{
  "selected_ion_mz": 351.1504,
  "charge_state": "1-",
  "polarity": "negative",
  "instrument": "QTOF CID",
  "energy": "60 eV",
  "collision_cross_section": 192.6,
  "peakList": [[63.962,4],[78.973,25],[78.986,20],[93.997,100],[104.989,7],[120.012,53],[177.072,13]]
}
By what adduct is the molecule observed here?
[M-H]-
Computed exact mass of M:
352.1569
If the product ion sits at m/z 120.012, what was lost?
C13H17N3O
Deduce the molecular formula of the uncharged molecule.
C16H24N4O3S
Hydrogen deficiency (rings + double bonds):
7
SMILES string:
CC1CN(C(=O)NC(c2cccnc2)C2CC2)CCN1S(C)(=O)=O
